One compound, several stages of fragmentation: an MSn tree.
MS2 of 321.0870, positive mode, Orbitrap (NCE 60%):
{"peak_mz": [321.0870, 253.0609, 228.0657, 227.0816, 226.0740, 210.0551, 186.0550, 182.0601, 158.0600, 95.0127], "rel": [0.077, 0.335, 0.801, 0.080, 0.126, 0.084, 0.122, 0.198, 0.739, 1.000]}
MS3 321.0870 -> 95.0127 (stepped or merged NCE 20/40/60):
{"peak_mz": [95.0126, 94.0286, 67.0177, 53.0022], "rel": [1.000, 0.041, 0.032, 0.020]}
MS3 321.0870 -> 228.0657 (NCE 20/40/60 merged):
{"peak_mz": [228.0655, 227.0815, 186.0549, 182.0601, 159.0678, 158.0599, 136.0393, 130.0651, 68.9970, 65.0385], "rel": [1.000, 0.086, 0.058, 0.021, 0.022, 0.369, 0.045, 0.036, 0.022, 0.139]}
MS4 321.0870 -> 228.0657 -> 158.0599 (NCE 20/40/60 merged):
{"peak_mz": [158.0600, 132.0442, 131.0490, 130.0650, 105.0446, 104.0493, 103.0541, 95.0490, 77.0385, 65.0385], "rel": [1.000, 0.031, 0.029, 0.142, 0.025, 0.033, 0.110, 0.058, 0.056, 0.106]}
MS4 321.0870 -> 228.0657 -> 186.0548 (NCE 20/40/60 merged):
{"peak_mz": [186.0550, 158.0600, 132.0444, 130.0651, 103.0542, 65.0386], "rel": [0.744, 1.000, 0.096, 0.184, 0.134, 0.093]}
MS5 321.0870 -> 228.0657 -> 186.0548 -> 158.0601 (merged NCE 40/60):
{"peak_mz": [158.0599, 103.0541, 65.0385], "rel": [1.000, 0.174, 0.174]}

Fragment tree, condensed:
C18H13N2O4+ -(C13H10N2O2)-> C5H3O2+
Precursor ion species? [M+H]+. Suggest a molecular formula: C18H12N2O4. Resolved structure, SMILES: O=C(Nc1ccc(-c2nc3ccccc3o2)c(O)c1)c1ccco1.
